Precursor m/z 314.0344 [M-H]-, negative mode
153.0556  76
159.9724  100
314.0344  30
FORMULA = C14H15Cl2NO3
RDBE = 7
NAME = (1R,2S)-VU0155041
SMILES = O=C(O)C1CCCCC1C(=O)Nc1cc(Cl)cc(Cl)c1
INSTRUMENT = Orbitrap ID-X
COLLISION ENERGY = 20% (normalized)
